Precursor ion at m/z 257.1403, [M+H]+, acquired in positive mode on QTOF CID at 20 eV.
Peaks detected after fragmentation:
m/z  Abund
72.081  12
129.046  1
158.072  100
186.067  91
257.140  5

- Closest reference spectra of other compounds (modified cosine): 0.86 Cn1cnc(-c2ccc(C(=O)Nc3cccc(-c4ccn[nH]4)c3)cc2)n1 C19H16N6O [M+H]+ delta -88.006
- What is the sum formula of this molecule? C14H16N4O
- What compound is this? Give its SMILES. c1(NCC(=O)N2CCCC2)cnc2ccccc2n1
